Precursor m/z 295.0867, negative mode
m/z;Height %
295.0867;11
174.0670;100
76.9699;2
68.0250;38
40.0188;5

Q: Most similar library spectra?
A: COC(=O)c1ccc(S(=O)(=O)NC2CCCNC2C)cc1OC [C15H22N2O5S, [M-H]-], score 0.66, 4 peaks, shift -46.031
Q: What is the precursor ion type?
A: [M-H]-
Q: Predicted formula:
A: C12H16N4O3S
Q: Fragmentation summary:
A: 174.0670 C9H8N3O-; 68.0250 C2H2N3-; 40.0188 C2H2N-
Q: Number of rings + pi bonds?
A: 7
Q: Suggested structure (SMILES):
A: c1ccc(C(O)c2cn(CCNS(C)(=O)=O)nn2)cc1
Q: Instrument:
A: Orbitrap ID-X
Q: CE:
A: NCE 20/30/60 merged
